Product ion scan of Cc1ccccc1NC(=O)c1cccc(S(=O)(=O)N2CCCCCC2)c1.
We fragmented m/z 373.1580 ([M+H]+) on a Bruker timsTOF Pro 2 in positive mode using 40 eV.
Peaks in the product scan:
strong (>30%): 98.0977 [C6H12N+] 105.0343 [C7H5O+] 168.9961 [C7H5O3S+] 170.0611 190.1231 266.0854 [C13H16NO3S+]
medium (5-30%): 121.0291 184.0764
